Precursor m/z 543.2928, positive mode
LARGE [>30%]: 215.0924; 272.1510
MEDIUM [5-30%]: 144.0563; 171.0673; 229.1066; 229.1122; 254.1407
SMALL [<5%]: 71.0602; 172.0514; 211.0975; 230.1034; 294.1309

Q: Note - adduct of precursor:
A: [2M+H]+
Q: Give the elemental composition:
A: C14H17N5O
Q: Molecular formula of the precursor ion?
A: C28H35N10O2+
Q: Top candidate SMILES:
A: CC1CN(C(=O)c2cc(-n3cccn3)ccn2)CCN1
Q: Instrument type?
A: Bruker timsTOF Pro 2
Q: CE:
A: stepped 20/40/60 eV
Q: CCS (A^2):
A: 241.6
